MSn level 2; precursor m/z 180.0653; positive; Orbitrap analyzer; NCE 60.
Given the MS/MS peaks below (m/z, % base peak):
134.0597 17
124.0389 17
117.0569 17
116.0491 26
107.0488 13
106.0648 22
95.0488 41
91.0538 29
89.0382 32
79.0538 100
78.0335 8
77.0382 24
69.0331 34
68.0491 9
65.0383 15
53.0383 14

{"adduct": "[M+H]+", "neutral_mass": "179.0582", "precursor_ion": "C9H10NO3+", "fragments": "134.0597 C8H8NO+, 124.0389 C6H6NO2+, 117.0569 C8H7N+, 116.0491 C8H6N+, 106.0648 C7H8N+, 78.0335 C5H4N+, 68.0491 C4H6N+", "neutral_losses": "CH2O2 (formic acid (or H2O + CO)) to 134.0597", "formula": "C9H9NO3", "rdbe": "6", "groups": "carboxylic acid; pyridine", "smiles": "O=C(O)c1cc(C2CC2)[nH]c(=O)c1"}
